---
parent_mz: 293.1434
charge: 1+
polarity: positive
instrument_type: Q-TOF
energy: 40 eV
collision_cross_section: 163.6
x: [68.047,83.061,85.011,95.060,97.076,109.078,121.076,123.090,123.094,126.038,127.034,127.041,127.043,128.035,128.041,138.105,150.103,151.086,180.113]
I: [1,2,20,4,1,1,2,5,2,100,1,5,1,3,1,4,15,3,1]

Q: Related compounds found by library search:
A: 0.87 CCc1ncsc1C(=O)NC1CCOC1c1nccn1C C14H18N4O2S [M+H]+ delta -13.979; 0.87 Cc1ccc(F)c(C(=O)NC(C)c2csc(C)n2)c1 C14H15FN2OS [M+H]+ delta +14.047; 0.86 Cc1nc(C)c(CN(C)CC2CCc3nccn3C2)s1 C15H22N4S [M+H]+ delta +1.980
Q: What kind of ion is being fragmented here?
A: [M+H]+
Q: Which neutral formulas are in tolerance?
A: C15H26Cl2O (+0.2 ppm), C14H26ClO2P (+0.8 ppm), C14H20N4OS (+1.2 ppm), C9H15F3N8 (-3.6 ppm), C13H24O5S (+5.7 ppm); 23 CHNOPSFCl formulas within 10 ppm
Q: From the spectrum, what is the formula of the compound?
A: C14H20N4OS
Q: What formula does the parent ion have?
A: C14H21N4OS+
Q: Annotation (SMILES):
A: Cc1nc(C)c(CNC2CCOC2c2nccn2C)s1
